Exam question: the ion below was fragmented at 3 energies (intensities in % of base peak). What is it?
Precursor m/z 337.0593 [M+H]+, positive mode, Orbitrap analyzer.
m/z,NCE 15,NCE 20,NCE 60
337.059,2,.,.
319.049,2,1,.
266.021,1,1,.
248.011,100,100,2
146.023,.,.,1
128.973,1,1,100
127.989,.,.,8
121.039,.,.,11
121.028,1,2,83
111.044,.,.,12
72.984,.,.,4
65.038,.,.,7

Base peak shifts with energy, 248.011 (C12H7ClNO3+) first, then 128.973 (C5H2ClO2+) at the top of the ramp.
Label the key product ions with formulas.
248.011 C12H7ClNO3+; 128.973 C5H2ClO2+
Give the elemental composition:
C15H13ClN2O5
Elucidated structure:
O=C(O)CCNC(=O)c1ccc(NC(=O)c2ccc(Cl)o2)cc1
